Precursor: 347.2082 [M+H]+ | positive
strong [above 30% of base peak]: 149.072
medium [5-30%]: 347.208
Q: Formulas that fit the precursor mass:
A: C18H26N4O3 (+1.3 ppm), C12H27N8O2P (+4.2 ppm), C14H22N10O (+9.0 ppm); 28 CHNOPSFCl formulas within 10 ppm
Q: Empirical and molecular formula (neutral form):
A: C18H26N4O3
Q: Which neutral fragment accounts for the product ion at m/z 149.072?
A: C10H18N2O2
Q: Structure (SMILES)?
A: CN(C)c1ccc(C(=O)N2CCC(C3CCC(C(N)=O)O3)CC2)cn1
Q: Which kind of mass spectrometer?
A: Bruker timsTOF Pro 2
Q: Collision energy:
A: 20 eV
Q: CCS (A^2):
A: 181.1
